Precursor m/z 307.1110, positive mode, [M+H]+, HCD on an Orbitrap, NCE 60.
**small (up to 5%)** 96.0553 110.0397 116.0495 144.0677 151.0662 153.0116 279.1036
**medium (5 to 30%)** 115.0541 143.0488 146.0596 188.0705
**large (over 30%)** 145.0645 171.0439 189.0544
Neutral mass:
306.1038
Which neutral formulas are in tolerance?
C15H18N2O3S (-0.3 ppm), C12H22ClF3OS (+1.7 ppm), C10H21F2O6P (-2.1 ppm), C9H19N6O2PS (+3.1 ppm), C15H16ClFN4 (-3.4 ppm); 28 CHNOPSFCl formulas within 5 ppm
Which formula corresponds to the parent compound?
C15H18N2O3S
Which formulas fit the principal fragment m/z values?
189.0544 C11H9O3+, 188.0705 C11H10NO2+, 171.0439 C11H7O2+, 146.0596 C9H8NO+, 145.0645 C10H9O+, 143.0488 C10H7O+, 115.0541 C9H7+
Ring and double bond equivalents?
8
Contained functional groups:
ester, benzene ring
Structural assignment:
CC(C)OC(=O)C1C2NC(=S)NC1(C)Oc1ccccc12
